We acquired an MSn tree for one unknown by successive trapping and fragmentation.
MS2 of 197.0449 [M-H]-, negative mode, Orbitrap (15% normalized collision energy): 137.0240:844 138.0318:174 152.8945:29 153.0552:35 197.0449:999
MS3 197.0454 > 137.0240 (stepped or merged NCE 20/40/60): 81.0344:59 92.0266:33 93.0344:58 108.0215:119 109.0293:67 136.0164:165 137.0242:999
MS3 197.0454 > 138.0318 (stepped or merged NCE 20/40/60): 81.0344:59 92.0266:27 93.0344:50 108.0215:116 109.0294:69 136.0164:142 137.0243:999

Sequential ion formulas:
C9H9O5- -(C2H4O2)-> C7H5O3-
C9H9O5- -(C2H3O2)-> C7H6O3-
{"formula": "C9H10O5", "class": "Benzenoids > Phenols > Methoxyphenols", "smiles": "COc1cc(C(O)C(=O)O)ccc1O", "name": "Vanillylmandelic acid", "main_genus": "Homo"}
